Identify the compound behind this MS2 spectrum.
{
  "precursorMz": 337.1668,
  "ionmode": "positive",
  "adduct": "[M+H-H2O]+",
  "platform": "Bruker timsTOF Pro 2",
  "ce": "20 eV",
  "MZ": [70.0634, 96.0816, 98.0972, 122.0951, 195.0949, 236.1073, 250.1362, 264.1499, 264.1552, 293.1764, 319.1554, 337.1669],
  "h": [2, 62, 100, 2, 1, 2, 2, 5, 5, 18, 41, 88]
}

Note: [M+H-H2O]+ assumed; M = 337.1668 + 17.0033 = 354.1701 Da.
Searched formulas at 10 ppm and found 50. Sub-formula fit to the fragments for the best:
C10H24FN8O3P +2.2 ppm, 100%
C19H22N4O3 +2.5 ppm, 97%
C11H26N6O5S +4.4 ppm, 100%
Candidate C19H22N4O3 preferred (+2.5 ppm, RDBE 11); candidates such as C11H26N6O5S achieve the same coverage only with more heteroatom kinds.
Peak-by-peak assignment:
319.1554 C19H19N4O+, loss of water (H2O)
293.1764 C18H21N4+, loss of carbon dioxide (CO2)
264.1499 C17H18N3+, loss of C2H3NO2
98.0972 C6H12N+, loss of C13H9N3O2
96.0816 C6H10N+, loss of C13H11N3O2
Give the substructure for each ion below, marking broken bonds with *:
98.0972 *C1CCN(C)CC1
96.0816 *C1CCN(C)CC1
Hit: 5-({2-[(1-methylpiperidin-4-yl)amino]phenyl}carbamoyl)pyridine-2-carboxylic acid, C19H22N4O3, CN1CCC(Nc2ccccc2NC(=O)c2ccc(C(=O)O)nc2)CC1
